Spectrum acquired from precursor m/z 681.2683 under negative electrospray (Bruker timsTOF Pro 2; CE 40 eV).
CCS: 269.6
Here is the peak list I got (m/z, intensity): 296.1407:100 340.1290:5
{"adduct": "[2M-H]-", "formula": "C18H19N3O4", "fragments": "340.1290 C18H18N3O4-; 296.1407 C17H18N3O2-", "smiles": "Cc1nn(C(C)(C)C)cc1C(=O)Nc1ccc2oc(C(=O)O)cc2c1"}
